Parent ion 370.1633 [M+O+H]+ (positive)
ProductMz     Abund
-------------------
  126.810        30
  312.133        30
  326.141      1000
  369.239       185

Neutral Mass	353.1627
Candidate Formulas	C16H23F4NO3 (-0.8 ppm), C17H27N3OS2 (+4.4 ppm), C21H23NO4 (-4.5 ppm), C22H21F2NO (+5.6 ppm), C19H28ClNOS (+8.8 ppm); 51 CHNOPSFCl formulas within 10 ppm
Formula	C21H23NO4
Smiles	CCOc1ccc(CC(=O)N2CCC(C(=O)O)(c3ccccc3)C2)cc1
Name	1-[2-(4-ethoxyphenyl)acetyl]-3-phenylpyrrolidine-3-carboxylic acid
Instrument	Bruker timsTOF Pro 2
Collision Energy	20 eV
Ccs	196.7
